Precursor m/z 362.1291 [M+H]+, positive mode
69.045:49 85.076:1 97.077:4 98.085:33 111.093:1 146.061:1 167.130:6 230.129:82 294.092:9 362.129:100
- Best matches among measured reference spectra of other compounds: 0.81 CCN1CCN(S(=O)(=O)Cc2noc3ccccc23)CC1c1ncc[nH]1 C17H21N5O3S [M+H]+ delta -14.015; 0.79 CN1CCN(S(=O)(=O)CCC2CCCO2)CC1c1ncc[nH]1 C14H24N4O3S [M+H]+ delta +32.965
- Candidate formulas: C16H19N5O3S (+2.7 ppm), C12H27NO7S2 (-3.0 ppm), C10H21F2N5O5S (-3.7 ppm), C14H24ClF3NO2P (+9.1 ppm), C11H24ClN3O8 (-9.3 ppm); 88 CHNOPSFCl formulas within 10 ppm
- Suggest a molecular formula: C16H19N5O3S
- Determine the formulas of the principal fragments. 294.092 C13H16N3O3S+; 167.130 C8H15N4+; 98.085 C5H10N2+; 97.077 C5H9N2+; 69.045 C3H5N2+
- Translate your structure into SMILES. CN1CCN(S(=O)(=O)Cc2noc3ccccc23)CC1c1ncc[nH]1
- Instrument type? Bruker timsTOF Pro 2
- CE: 20 eV
- CCS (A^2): 179.0
